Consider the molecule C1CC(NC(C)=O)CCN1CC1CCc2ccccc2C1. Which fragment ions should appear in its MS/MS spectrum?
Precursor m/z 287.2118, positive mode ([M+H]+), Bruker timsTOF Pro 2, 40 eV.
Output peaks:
91.0551 8 C7H7+
98.0973 100 C6H12N+
117.0707 22 C9H9+
126.0920 9 C7H12NO+
130.0786 8 C10H10+
143.0864 13 C11H11+
145.1020 30 C11H13+
287.2123 10 C18H27N2O+
Ion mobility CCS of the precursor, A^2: 171.6
